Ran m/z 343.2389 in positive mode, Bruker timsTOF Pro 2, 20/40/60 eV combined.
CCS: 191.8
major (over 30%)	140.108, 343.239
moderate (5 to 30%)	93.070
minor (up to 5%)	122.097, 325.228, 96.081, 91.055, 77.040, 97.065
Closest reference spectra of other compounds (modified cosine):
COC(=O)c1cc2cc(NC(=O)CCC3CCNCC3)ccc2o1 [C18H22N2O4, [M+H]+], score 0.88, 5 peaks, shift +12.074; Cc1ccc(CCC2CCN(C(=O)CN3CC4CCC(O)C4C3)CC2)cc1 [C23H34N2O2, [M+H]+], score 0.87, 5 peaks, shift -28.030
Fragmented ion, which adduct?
[M+H]+
Formulas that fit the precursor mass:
C12H32FN6O2P (+2.3 ppm), C21H30N2O2 (+2.6 ppm), C20H35ClO2 (-2.7 ppm); 21 CHNOPSFCl formulas within 10 ppm
Neutral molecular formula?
C21H30N2O2
Assign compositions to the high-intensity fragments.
140.108 C8H14NO+; 122.097 C8H12N+; 93.070 C7H9+
Can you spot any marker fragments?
91.055 = benzyl/tropylium
Structure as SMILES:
C1CC(Cc2ccccc2)CCN1C(=O)CN1CCC2CCC(O)C21
